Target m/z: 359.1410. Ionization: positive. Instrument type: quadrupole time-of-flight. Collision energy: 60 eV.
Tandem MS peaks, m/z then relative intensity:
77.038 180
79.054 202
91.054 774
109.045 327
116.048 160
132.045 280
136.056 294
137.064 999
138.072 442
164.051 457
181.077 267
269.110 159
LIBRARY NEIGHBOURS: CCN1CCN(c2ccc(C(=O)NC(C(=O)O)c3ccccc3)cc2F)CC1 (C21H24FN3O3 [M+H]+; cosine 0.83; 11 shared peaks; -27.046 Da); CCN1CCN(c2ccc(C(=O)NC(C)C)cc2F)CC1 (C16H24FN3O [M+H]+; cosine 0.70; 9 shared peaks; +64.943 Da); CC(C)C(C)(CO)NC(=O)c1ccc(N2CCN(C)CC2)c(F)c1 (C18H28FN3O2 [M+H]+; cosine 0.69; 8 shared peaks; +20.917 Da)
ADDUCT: [M+H]+
FORMULA: C19H19FN2O4
SMILES: O=C(NC(C(=O)O)c1ccccc1)c1ccc(N2CCOCC2)c(F)c1
